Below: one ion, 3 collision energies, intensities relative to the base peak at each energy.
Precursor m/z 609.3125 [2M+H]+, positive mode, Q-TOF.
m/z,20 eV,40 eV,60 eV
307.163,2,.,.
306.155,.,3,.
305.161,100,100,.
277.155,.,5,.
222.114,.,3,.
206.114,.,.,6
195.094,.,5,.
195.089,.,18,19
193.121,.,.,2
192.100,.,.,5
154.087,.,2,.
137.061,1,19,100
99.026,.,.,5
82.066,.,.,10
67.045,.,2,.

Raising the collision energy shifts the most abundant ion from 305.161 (C15H21N4O3+) to 137.061 (C8H9O2+).
fragments: 305.161 C15H21N4O3+, 195.089 C8H11N4O2+, 137.061 C8H9O2+, 82.066 C5H8N+
formula: C15H20N4O3
name: 1-(5-ethyl-4-methylfuran-2-carbonyl)-3-[(1H-1,2,3-triazol-1-yl)methyl]pyrrolidin-3-ol
smiles: CCc1oc(C(=O)N2CCC(O)(Cn3ccnn3)C2)cc1C
